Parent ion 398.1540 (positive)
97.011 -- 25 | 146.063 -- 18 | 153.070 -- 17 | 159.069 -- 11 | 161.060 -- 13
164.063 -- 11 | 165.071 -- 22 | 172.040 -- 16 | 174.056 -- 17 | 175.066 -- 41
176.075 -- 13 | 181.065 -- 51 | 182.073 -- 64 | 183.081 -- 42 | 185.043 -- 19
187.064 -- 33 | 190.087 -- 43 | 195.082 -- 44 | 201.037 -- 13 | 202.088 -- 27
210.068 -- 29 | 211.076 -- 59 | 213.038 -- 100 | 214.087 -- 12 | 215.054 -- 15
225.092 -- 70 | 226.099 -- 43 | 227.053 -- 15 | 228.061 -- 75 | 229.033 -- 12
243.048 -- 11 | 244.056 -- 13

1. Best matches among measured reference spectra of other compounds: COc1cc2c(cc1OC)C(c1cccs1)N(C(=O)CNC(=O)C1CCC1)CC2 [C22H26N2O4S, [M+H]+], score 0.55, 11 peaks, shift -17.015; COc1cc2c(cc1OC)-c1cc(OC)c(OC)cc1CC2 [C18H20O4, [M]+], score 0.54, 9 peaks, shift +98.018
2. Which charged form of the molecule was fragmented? [M+H]+
3. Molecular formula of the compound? C21H23N3O3S
4. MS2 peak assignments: 228.061 C12H10N3S+, 213.038 C13H9OS+, 202.088 C12H12NO2+, 190.087 C11H12NO2+, 187.064 C11H9NO2+
5. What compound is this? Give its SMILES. COc1cc2c(cc1OC)C(c1cccs1)N(C(=O)CCn1ccnc1)CC2
6. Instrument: Bruker timsTOF Pro 2
7. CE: 60 eV
8. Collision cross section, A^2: 197.8
